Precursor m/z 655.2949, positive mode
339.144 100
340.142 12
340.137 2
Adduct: [2M+Na]+
Formula: C16H20N4O3
Rdbe: 9
Instrument: Bruker timsTOF Pro 2
Collision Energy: 40 eV
Ccs: 260.6
